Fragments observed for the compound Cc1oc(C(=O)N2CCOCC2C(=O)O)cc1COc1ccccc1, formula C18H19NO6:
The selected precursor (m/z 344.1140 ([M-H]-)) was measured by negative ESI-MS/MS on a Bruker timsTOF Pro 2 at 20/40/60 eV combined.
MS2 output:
(93.0347 1.000) = C6H5O-,(187.0768 0.065) = C12H11O2-,(231.0667 0.626),(344.1149 0.126) = C18H18NO6-
Collision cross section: 181.7
